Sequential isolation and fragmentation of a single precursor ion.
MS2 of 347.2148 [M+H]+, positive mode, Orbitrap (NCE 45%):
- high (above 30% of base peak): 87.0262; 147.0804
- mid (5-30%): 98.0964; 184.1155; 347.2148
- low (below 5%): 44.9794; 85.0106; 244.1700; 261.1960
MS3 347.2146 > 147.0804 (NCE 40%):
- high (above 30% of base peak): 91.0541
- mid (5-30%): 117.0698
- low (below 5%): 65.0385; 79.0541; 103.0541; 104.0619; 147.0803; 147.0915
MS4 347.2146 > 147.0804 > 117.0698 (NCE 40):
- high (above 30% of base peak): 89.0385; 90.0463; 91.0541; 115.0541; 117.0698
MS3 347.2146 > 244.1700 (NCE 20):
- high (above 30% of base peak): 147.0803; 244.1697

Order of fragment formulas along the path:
C20H31N2OS+ -(C10H20N2S)-> C10H11O+ -(CH2O)-> C9H9+
C20H31N2OS+ -(C4H9NS)-> C16H22NO+
Q: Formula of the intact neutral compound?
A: C20H30N2OS
Q: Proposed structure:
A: c1(CCC)ccc(C(=O)NCC2CCN(C3CCSC3)CC2)cc1
